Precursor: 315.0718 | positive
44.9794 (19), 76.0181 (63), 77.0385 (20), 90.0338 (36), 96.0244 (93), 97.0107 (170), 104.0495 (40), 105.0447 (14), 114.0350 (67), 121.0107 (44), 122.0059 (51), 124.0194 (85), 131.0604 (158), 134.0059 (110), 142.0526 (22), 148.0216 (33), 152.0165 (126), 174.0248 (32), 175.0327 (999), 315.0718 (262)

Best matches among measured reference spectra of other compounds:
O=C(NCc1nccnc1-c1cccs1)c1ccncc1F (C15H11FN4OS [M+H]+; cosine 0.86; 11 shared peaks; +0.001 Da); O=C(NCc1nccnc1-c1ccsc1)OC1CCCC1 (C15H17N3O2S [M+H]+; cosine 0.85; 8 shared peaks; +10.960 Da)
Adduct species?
[M+H]+
Deduce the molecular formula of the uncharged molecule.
C15H11FN4OS
Which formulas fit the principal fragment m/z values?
175.0327 C9H7N2S+, 124.0194 C6H3FNO+, 96.0244 C5H3FN+, 90.0338 C6H4N+, 76.0181 C5H2N+
What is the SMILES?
O=C(NCc1nccnc1-c1ccsc1)c1cncc(F)c1
Instrument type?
Orbitrap ID-X, MSn scans merged into one pseudo-MS2
Collision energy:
merged NCE 20/30/40/60
